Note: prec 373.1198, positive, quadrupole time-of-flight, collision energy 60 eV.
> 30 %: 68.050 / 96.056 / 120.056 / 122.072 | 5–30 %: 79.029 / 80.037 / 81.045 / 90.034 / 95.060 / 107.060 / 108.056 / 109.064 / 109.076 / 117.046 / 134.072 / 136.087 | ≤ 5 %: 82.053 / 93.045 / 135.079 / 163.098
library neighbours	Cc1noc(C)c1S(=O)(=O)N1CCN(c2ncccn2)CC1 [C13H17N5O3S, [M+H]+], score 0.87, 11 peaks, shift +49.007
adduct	[M+H]+
neutral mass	372.1117
formula	C15H16N8O2S
groups	sulfonamide; benzene ring; piperazine
smiles	O=S(=O)(c1cccc(-n2cnnn2)c1)N1CCN(c2cnccn2)CC1
